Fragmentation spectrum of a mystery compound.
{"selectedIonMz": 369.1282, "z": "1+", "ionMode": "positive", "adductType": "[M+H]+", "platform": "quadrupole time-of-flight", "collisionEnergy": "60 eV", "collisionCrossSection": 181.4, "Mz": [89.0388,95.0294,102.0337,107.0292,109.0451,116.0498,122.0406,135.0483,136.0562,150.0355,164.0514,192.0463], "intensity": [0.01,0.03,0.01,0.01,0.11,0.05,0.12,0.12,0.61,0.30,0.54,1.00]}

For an [M+H]+ ion, the uncharged species has mass 369.1282 - 1.0073 = 368.1209 Da.
formula_candidates=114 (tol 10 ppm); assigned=C17H21FN2O4S; error=+0.9 ppm; rdbe=8
Explaining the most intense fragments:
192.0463 C10H7FNO2+, loss of C7H15NO2S
164.0514 C9H7FNO+, loss of C8H15NO3S
150.0355 C8H5FNO+, loss of C9H17NO3S
136.0562 C8H7FN+, loss of C9H15NO4S
122.0406 C7H5FN+, loss of C10H17NO4S
116.0498 C8H6N+, loss of C9H16FNO4S
109.0451 C7H6F+, loss of C10H16N2O4S; fluorobenzyl
Putative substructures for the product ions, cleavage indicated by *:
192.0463 *C(=O)c1cc2c(cc1F)NC(=O)CC2
164.0514 *c1cc2c(cc1F)NC(=O)CC2
ID: CC(CS(C)(=O)=O)N(C(=O)c1cc2c(cc1F)NC(=O)CC2)C1CC1  FORMULA: C17H21FN2O4S
